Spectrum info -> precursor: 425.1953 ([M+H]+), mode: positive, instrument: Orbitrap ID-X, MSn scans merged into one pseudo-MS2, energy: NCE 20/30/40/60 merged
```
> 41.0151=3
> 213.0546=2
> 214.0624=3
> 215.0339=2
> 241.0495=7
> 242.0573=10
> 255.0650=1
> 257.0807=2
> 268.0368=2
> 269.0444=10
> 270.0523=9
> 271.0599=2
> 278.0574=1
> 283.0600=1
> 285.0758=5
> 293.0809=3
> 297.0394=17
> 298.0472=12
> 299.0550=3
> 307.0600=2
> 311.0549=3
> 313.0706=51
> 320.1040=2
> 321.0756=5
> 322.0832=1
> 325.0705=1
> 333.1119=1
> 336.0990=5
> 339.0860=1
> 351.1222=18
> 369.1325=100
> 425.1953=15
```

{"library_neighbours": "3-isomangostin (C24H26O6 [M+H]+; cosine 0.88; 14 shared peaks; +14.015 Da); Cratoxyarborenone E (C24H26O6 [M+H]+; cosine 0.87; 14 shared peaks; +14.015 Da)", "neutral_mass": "424.1886", "formula": "C25H28O6", "precursor_ion": "C25H29O6+", "fragments": "369.1325 C21H21O6+, 351.1222 C21H19O5+, 313.0706 C17H13O6+, 298.0472 C16H10O6+, 297.0394 C16H9O6+", "class": "Organoheterocyclic compounds / Benzopyrans", "smiles": "COc1cc2oc3cc(O)c(CC=C(C)C)c(O)c3c(=O)c2c(CC=C(C)C)c1OC", "name": "Cowaxanthone B", "main_genus": "Garcinia"}
